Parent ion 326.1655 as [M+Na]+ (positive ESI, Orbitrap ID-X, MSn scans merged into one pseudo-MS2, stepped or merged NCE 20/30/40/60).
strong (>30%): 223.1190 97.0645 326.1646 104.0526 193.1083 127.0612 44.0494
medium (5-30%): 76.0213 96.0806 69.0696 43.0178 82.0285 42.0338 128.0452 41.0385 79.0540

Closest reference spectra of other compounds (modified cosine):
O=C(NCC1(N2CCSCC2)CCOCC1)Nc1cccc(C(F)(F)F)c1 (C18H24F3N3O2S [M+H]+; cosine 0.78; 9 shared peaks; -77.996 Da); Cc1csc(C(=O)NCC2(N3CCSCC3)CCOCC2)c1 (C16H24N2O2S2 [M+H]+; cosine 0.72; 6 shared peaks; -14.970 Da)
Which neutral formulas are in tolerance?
C7H23F2N9S (-0.8 ppm), C9H21N9O3 (-1.5 ppm), C17H25N3S (-2.1 ppm), C19H26ClN (+3.0 ppm); 9 CHNOPSFCl formulas within 5 ppm
Formula:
C17H25N3S
